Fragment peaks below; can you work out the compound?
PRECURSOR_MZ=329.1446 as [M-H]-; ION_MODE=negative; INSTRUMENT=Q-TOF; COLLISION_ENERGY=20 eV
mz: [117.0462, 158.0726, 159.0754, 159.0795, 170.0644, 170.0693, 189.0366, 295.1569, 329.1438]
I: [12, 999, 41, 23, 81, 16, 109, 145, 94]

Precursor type [M-H]-; M(neutral) = 329.1446 + 1.0073 = 330.1519 Da.
Mass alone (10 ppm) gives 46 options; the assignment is C17H22N4OS, error +1.3 ppm, RDBE 9.
Diagnostic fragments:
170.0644 C8H12NOS-, loss of C9H9N3
158.0726 C9H8N3-, loss of C8H13NOS
Cleaved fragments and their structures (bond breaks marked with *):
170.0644 *SC(C)C(=O)NC1CCCC1
158.0726 *Cc1nc(N)c2ccccc2n1
Identified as 2-{[(4-aminoquinazolin-2-yl)methyl]sulfanyl}-N-cyclopentylpropanamide (C17H22N4OS); SMILES: CC(SCc1nc(N)c2ccccc2n1)C(=O)NC1CCCC1
